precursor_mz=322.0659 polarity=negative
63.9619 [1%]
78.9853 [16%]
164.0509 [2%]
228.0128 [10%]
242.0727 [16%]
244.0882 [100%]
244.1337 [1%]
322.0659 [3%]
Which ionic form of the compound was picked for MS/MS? [M-H]-. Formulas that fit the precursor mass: C8H15FN7O2PS (+0.7 ppm), C9H14F5N3O2S (+1.5 ppm), C14H14FN3O3S (-2.5 ppm); 36 CHNOPSFCl formulas within 5 ppm. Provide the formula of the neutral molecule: C14H14FN3O3S. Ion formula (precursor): C14H13FN3O3S-. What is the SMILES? CS(=O)(=O)N(CC(=O)Nc1cccnc1)c1cccc(F)c1. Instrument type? Orbitrap ID-X. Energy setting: NCE 20%.
